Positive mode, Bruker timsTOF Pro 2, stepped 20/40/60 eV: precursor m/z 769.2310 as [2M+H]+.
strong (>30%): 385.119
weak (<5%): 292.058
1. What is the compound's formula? C23H16N2O4
2. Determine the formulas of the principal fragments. 385.119 C23H17N2O4+
